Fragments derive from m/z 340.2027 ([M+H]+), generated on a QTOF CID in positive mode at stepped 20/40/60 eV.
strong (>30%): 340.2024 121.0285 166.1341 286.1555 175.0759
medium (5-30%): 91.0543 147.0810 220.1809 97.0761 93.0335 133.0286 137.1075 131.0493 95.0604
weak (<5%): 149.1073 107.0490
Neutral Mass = 339.1947
Formula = C20H25N3O2
Groups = amide; benzene ring; piperidine; pyrazole
Smiles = Cc1cc(C2CCCN(C(=O)c3ccccc3OC3CCC3)C2)n[nH]1
